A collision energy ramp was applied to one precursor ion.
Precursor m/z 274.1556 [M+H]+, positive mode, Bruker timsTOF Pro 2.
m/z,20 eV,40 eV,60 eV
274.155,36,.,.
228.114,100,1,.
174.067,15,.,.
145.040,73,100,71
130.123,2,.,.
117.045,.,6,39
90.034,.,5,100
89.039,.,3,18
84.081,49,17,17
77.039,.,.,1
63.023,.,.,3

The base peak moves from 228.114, C13H14N3O+, at the lowest energy to 90.034, C6H4N+, at the highest.
Give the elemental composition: C15H19N3O2
Output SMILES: CCOC1CCCN(C(=O)c2n[nH]c3ccccc23)C1
